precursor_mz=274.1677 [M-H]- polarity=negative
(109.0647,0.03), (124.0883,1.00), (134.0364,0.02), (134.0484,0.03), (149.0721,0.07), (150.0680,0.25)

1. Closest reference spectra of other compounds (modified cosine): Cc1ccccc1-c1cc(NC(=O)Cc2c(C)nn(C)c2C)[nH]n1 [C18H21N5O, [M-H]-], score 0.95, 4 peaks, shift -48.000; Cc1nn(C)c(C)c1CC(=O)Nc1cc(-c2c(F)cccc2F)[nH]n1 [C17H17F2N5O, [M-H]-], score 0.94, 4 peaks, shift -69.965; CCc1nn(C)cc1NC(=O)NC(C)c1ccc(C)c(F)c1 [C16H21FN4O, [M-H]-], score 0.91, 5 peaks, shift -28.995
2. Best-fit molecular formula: C14H21N5O
3. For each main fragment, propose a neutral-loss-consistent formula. 150.0680 C7H8N3O-; 149.0721 C8H9N2O-; 124.0883 C6H10N3-
4. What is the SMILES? Cc1nn(C)c(C)c1CC(=O)Nc1cc(C(C)C)n[nH]1
5. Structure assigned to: N-[3-(propan-2-yl)-1H-pyrazol-5-yl]-2-(1,3,5-trimethyl-1H-pyrazol-4-yl)acetamide
6. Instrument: Bruker timsTOF Pro 2
7. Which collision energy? 40 eV
8. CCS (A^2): 175.6
